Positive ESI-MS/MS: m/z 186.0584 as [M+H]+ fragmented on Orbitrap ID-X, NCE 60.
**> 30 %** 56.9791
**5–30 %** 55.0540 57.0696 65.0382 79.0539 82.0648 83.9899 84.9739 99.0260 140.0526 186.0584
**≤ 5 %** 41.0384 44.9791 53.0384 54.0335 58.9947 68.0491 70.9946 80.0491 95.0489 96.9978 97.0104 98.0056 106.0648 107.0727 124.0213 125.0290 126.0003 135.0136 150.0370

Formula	C8H11NO2S
Smiles	c1sc(CC(C)C)nc1C(=O)O
